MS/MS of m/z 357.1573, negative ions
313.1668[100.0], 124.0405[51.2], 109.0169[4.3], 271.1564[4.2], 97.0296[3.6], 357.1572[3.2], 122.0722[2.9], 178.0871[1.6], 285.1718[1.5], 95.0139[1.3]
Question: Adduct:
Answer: [M-H]-
Question: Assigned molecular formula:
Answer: C18H22N4O4
Question: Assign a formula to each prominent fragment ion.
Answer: 313.1668 C17H21N4O2-, 271.1564 C15H19N4O-, 124.0405 C6H6NO2-
Question: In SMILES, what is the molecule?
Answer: Cc1cc(N2CCC(N(C)C(=O)c3ccc(C(=O)O)o3)CC2)nc(C)n1
Question: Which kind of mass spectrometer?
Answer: Bruker timsTOF Pro 2
Question: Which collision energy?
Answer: 20/40/60 eV combined
Question: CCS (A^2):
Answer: 195.8
